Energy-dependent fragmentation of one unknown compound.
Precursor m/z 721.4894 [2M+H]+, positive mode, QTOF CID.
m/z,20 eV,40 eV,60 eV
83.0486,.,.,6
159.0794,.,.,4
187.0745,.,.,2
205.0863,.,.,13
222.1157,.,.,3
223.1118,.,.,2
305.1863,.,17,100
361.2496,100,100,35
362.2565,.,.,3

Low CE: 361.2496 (C21H33N2O3+) most intense. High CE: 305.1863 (C17H25N2O3+) most intense.
{"fragments": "361.2496 C21H33N2O3+; 305.1863 C17H25N2O3+; 205.0863 C12H13O3+", "formula": "C21H32N2O3", "smiles": "CC(C)(C)N1CCC(NC(=O)c2ccccc2OCC2CCCO2)CC1"}
